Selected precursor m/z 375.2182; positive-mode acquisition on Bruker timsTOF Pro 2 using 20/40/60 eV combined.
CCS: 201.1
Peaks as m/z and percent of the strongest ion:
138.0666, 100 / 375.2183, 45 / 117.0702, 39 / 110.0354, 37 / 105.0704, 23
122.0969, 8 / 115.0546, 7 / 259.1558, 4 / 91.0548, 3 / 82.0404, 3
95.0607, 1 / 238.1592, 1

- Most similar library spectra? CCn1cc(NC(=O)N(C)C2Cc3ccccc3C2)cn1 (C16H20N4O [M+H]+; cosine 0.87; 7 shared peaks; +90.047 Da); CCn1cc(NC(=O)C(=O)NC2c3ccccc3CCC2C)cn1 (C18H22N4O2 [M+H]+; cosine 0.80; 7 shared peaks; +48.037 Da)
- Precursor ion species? [M+H]+
- Which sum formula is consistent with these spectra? C23H26N4O
- Annotate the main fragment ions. 138.0666 C6H8N3O+, 122.0969 C8H12N+, 117.0702 C9H9+, 110.0354 C4H4N3O+, 105.0704 C8H9+
- Key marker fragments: 91.0548 = benzyl/tropylium
- Contained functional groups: urea, benzene ring, pyrazole
- Predicted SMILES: CCn1cc(NC(=O)N(Cc2ccc(C)cc2)C2CCc3ccccc32)cn1
